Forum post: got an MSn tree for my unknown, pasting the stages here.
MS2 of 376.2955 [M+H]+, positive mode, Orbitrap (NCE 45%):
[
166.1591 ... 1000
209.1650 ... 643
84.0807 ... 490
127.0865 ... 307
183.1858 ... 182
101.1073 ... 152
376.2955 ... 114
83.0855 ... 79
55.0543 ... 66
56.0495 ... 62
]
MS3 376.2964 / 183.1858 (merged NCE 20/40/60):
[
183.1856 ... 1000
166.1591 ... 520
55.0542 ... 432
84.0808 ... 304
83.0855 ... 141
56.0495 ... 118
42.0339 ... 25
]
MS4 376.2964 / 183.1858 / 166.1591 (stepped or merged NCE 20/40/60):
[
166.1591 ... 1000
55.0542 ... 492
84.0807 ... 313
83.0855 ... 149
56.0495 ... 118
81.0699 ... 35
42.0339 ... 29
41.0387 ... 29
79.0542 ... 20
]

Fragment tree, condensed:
C22H38N3O2+, minus C11H15NO2 gives C11H23N2+, minus H3N gives C11H20N+
FORMULA: C22H37N3O2
SMILES: O=C(NC1CCN(C2CCCCC2)CC1)NC1C2CCOC2C12CCCC2
